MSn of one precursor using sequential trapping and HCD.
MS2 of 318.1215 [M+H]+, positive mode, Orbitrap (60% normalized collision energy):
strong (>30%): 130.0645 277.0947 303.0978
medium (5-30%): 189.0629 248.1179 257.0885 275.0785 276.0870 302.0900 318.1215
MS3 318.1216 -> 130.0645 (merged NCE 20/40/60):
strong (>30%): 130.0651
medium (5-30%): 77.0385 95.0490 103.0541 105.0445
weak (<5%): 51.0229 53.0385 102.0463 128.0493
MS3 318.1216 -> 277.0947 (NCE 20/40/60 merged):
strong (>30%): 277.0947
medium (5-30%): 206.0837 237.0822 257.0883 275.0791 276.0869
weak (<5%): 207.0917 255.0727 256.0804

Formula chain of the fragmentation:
C17H15F3N3+ -(C2H3N)-> C15H12F3N2+
Elemental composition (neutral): C17H14F3N3
Structure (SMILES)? Cc1nn2c(C(F)(F)F)c3c(nc2c1-c1ccccc1)CCC3
